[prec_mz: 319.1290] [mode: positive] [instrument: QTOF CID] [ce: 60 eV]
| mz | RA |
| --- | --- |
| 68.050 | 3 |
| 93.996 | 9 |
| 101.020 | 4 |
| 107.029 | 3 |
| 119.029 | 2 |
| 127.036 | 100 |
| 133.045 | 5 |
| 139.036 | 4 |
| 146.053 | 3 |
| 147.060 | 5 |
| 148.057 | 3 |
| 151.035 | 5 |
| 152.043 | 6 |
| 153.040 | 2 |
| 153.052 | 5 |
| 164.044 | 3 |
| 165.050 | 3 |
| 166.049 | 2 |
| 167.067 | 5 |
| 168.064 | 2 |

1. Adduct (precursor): [M+H]+
2. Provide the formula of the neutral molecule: C14H20F2N2O2S
3. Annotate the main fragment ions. 152.043 C9H6F2+, 127.036 C7H5F2+, 93.996 CH4NO2S+
4. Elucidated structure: CCN(C)S(=O)(=O)N1CCCC(c2cc(F)ccc2F)C1
